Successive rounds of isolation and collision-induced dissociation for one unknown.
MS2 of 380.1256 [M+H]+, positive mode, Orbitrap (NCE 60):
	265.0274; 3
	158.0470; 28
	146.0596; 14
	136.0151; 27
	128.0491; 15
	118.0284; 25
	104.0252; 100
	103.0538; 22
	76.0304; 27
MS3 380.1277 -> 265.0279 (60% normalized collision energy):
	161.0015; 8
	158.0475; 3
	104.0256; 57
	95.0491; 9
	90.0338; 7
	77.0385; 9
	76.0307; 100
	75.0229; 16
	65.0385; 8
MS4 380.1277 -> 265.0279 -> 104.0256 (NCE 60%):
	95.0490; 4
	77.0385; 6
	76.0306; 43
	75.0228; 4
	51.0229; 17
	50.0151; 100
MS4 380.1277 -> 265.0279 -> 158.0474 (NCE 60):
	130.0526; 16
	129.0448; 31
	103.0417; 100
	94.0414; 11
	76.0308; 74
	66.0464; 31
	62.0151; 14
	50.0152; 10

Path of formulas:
C17H22N3O5S+ -(C6H13NO)-> C11H9N2O4S+ -(C4H5N2O3S)-> C7H4O+
What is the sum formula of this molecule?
C17H21N3O5S
Enter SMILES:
Cc1cc(NS(=O)(=O)c2cccc(C(=O)N3CCOCC(C)C3)c2)no1
